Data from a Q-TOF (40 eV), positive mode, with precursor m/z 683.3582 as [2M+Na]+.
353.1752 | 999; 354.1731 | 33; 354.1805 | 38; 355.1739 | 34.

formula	C18H23FN4O
precursor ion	C36H46F2N8NaO2+
